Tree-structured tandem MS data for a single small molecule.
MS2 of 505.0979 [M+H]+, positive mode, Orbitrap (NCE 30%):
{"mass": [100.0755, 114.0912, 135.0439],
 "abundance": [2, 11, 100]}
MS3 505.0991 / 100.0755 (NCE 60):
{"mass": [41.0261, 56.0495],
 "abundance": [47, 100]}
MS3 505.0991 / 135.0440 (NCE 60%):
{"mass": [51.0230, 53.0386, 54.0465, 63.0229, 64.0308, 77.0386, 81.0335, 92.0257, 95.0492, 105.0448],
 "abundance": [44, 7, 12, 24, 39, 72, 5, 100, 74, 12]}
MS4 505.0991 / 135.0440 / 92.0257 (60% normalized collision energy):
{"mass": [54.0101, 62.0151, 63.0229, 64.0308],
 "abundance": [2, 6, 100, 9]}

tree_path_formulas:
C23H26IN2O3+, minus C18H16INO2 gives C5H10NO+
C23H26IN2O3+, minus C15H19IN2O gives C8H7O2+, minus C2H3O gives C6H4O+
{"formula": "C23H25IN2O3", "class": "Benzoylindoles", "smiles": "COc1ccc(C(=O)c2c(C)n(CCN3CCOCC3)c3cc(I)ccc23)cc1"}
